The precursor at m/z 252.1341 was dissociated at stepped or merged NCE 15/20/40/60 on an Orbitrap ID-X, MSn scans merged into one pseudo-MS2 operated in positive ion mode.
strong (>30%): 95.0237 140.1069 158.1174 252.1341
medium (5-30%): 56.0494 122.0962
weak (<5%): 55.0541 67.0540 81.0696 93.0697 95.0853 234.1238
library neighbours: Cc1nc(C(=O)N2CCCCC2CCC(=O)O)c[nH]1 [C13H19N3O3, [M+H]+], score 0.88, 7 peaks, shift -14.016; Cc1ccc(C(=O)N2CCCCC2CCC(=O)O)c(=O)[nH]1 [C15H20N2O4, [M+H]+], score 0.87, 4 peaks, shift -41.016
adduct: [M+H]+
neutral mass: 251.1270
formula: C12H17N3O3
fragments: 234.1238 C12H16N3O2+; 158.1174 C8H16NO2+; 140.1069 C8H14NO+; 122.0962 C8H12N+; 95.0853 C7H11+; 95.0237 C4H3N2O+; 81.0696 C6H9+; 56.0494 C3H6N+
rdbe: 6
groups: carboxylic acid; amide; piperidine; pyrazole
smiles: O=C(O)CCC1CCN(C(=O)c2cn[nH]c2)CC1
